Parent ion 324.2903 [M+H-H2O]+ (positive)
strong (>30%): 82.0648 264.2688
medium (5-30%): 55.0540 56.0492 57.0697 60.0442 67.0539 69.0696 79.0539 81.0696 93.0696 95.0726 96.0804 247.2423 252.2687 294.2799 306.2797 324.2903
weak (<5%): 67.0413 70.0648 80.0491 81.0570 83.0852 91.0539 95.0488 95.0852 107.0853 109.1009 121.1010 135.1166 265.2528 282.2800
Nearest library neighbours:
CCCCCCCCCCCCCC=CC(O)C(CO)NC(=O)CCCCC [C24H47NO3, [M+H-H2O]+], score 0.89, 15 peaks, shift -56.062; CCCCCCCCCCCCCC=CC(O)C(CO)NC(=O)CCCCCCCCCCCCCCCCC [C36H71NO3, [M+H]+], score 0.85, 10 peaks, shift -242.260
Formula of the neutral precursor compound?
C20H39NO3
Based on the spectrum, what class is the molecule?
Lipids and lipid-like molecules > Sphingolipids > Ceramides
Functional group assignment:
amide; alcohol; long alkyl chain
Putative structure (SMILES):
CCCCCCCCCCCCCC=CC(O)C(CO)NC(C)=O
Identify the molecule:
N-acetylsphingosine
Which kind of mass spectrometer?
Orbitrap ID-X
Which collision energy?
merged NCE 15/20/60
